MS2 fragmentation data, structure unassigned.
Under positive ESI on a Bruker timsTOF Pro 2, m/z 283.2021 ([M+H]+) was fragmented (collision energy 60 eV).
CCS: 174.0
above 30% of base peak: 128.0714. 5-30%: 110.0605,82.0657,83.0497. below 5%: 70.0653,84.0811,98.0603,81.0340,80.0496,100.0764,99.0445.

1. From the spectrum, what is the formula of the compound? C15H26N2O3
2. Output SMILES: O=C(O)C1CCN(CC(=O)N(C)C2CCC(C)CC2)C1
